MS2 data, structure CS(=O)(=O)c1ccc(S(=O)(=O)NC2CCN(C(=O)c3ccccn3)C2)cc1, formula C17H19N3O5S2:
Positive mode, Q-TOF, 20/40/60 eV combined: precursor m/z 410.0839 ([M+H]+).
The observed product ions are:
intense (>30%) | 78.034,410.085
moderate (5-30%) | 106.029
faint (<5%) | 135.056,175.087
Collision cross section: 179.7
